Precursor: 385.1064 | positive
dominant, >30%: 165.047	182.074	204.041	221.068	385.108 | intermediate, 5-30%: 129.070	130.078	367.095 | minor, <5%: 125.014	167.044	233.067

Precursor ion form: [M+H]+. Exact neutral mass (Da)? 384.0989. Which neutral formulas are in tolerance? C12H16F4N6O2S (-0.1 ppm), C19H17ClN4O3 (+0.5 ppm), C17H21F5S2 (-3.5 ppm), C14H17ClF4N4O2 (+3.9 ppm); 172 CHNOPSFCl formulas within 10 ppm. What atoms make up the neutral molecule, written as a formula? C19H17ClN4O3. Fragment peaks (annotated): 367.095 C19H16ClN4O2+, 221.068 C9H9N4O3+, 204.041 C9H6N3O3+, 182.074 C10H13ClN+, 165.047 C10H10Cl+. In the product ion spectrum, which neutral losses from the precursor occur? H2O (water) to 367.095. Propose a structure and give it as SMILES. Cc1cc(C(=O)NCC2(c3ccccc3Cl)CC2)nc2nc(O)[nH]c(=O)c12. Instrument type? Bruker timsTOF Pro 2. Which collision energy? 20 eV. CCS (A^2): 186.7.
